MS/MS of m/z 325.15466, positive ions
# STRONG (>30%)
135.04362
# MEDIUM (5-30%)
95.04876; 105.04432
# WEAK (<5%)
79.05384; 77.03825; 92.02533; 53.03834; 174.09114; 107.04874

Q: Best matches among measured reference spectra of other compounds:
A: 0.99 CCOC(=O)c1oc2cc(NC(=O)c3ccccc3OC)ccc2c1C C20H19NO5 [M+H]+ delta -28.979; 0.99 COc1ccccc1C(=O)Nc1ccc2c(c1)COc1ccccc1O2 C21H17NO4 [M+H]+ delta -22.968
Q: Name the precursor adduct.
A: [M+H]+
Q: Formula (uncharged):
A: C19H20N2O3
Q: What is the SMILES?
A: O(C)c1ccccc1C(=O)NC1CCN(c2ccc(C)cc2)C1=O
Q: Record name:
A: 2-methoxy-N-[1-(4-methylphenyl)-2-oxopyrrolidin-3-yl]benzamide
Q: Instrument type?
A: Orbitrap ID-X
Q: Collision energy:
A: 60% (normalized)
